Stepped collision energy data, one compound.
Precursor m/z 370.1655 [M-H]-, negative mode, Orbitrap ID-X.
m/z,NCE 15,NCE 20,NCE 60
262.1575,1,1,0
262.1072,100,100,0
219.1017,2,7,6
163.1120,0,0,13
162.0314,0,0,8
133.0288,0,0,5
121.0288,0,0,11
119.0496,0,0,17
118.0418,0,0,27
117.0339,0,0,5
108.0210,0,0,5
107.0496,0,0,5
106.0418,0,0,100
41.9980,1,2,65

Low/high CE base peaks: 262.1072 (C14H16NO4-) / 106.0418 (C7H6O-).
Which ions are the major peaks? 262.1072 C14H16NO4-, 163.1120 C11H15O-, 119.0496 C8H7O-, 118.0418 C8H6O-, 106.0418 C7H6O-, 41.9980 CNO-. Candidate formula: C21H25NO5. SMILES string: CC(C)(C)Oc1ccc(CC(NC(=O)OCc2ccccc2)C(=O)O)cc1. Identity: Z-TYR(TBU)-OH.
